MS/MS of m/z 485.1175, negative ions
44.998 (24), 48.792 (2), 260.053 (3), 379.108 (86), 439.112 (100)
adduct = [M+HCOO]-
candidate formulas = C18H24N4O5S2 (+1.1 ppm), C21H27Cl2N2O2P (+1.3 ppm), C14H24ClF3N2O8 (+4.5 ppm); 145 CHNOPSFCl formulas within 5 ppm
formula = C18H24N4O5S2
fragments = 439.112 C18H23N4O5S2-; 379.108 C16H19N4O5S-
neutral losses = CH2O2 (formic acid from the adduct) to 439.112
rdbe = 9
name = N-(3,5-DIMETHOXYPHENYL)-1-ETHYL-3-(THIOMORPHOLINE-4-SULFONYL)-1H-PYRAZOLE-4-CARBOXAMIDE
smiles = CCn1cc(C(=O)Nc2cc(OC)cc(OC)c2)c(S(=O)(=O)N2CCSCC2)n1
instrument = Orbitrap ID-X
collision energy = NCE 20%
